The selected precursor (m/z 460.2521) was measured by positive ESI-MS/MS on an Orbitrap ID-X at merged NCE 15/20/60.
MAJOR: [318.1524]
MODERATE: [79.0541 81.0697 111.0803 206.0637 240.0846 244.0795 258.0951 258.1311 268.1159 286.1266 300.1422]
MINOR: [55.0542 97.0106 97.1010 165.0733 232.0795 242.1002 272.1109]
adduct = [M+H]+
formula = C26H37NO4S
precursor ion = C26H38NO4S+
smiles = COC1CCC(N(C(=O)C2CCC(C)CC2)c2cc(C3=CCCCC3)sc2C(=O)O)CC1
